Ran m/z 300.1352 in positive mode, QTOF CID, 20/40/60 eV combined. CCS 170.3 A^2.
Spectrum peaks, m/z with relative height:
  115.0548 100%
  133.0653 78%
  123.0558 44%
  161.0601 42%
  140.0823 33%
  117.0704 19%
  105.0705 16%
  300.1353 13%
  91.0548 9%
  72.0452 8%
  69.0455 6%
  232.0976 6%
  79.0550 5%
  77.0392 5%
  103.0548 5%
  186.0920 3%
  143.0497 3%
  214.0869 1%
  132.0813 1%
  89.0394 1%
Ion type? [M+H]+. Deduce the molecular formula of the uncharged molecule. C16H17N3O3. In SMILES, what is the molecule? O=C(CCn1cccn1)NC1CC(C(=O)O)c2ccccc21.
